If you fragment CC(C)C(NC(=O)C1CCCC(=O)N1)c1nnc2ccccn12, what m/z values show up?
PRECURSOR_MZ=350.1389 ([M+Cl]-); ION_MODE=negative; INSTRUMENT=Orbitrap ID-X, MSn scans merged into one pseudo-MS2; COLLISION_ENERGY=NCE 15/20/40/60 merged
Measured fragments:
41.0143 5
41.9983 17
64.0192 6
65.0144 7
91.0302 4
118.0411 24
119.0363 9
120.0566 5
134.0597 41
149.0832 84
190.0734 3
195.1139 7
217.1095 4
282.1359 100
314.1621 37
350.1374 3
